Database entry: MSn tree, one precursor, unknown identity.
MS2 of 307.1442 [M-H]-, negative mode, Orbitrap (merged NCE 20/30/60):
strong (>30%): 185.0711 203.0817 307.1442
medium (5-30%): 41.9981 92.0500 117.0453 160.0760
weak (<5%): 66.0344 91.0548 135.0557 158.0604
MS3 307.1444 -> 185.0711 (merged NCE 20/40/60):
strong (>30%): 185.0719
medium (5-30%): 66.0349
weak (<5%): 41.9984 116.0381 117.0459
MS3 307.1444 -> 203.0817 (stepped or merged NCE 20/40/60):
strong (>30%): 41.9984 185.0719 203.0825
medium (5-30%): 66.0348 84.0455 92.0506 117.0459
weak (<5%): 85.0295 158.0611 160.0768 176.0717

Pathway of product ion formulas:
C19H19N2O2- -(C8H10O)-> C11H9N2O-
C19H19N2O2- -(C8H8)-> C11H11N2O2-
FORMULA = C19H20N2O2
SMILES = C(=O)(Nc1ccccc1C(=O)NCCc1ccccc1)C1CC1
NAME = 2-[(cyclopropylcarbonyl)amino]-N-(2-phenylethyl)benzamide
